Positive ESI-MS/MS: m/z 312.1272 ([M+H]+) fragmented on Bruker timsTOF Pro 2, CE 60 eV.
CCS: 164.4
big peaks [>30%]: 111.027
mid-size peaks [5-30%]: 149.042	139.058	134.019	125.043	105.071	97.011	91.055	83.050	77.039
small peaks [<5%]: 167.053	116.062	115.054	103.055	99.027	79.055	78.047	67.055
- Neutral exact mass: 311.1191
- Annotate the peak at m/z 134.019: C8H6S+
- Which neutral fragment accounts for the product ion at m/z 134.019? C7H16NO4
- State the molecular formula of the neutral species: C15H21NO4S
- Structural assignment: Cc1ccc(CCCC(=O)NC2(CC(=O)O)CCOC2)s1
